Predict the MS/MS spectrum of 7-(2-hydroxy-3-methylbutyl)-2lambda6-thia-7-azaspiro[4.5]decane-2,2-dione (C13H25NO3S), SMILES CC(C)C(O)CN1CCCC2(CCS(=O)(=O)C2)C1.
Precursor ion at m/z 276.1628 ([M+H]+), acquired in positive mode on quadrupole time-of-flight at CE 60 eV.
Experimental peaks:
77.0401 ... 64 C6H5+
79.0551 ... 76 C6H7+
91.0550 ... 72 C7H7+
108.0811 ... 71 C7H10N+
110.0972 ... 100 C7H12N+
122.0971 ... 90 C8H12N+
124.1125 ... 73 C8H14N+
136.1128 ... 48 C9H14N+
CCS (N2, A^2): 163.5
